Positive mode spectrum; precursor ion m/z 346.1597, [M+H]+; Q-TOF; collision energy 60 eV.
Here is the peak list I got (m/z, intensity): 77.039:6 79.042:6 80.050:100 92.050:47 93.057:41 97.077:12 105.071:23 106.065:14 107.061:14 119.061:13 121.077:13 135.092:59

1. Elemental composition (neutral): C18H23N3O2S
2. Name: 1-(2,5-dimethylbenzenesulfonyl)-4-[(pyridin-4-yl)methyl]piperazine
3. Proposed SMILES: Cc1ccc(C)c(S(=O)(=O)N2CCN(Cc3ccncc3)CC2)c1
